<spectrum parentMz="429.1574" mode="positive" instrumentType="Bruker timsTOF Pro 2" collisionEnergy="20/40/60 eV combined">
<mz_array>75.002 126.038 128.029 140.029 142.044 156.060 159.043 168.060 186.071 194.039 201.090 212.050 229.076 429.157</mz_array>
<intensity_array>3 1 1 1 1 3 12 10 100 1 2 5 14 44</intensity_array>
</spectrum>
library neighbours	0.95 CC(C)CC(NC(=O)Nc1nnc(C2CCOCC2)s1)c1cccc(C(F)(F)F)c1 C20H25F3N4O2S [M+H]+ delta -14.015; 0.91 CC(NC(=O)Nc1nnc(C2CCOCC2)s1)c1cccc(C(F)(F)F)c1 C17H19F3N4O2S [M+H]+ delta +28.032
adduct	[M+H]+
candidate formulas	C13H23ClF2N8O4 (+0.6 ppm), C19H23F3N4O2S (+1.7 ppm), C14H29F4N2O4PS (-4.8 ppm), C17H27ClF2N2O6 (-5.7 ppm); 205 CHNOPSFCl formulas within 10 ppm
formula	C19H23F3N4O2S
fragments	159.043 C8H6F3+
smiles	CCCC(NC(=O)Nc1nnc(C2CCOCC2)s1)c1cccc(C(F)(F)F)c1
